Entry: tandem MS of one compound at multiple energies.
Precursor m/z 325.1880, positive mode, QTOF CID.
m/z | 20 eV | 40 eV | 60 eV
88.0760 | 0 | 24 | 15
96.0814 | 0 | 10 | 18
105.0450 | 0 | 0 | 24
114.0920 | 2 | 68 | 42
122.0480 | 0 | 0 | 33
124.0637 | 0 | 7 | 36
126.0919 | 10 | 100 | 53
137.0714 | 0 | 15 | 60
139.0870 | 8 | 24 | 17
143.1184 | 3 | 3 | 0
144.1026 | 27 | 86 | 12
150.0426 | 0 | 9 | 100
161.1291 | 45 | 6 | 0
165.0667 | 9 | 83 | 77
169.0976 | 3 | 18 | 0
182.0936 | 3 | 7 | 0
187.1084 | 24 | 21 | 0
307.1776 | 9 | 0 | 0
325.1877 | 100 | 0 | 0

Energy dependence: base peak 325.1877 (C15H25N4O4+) at low CE -> 150.0426 (C7H6N2O2+) at high CE.
1. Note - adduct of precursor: [M+H]+
2. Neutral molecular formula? C15H24N4O4
3. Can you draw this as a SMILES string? COc1ccc(NC(=O)NCC2(CO)COCC(C)N2)c(C)n1
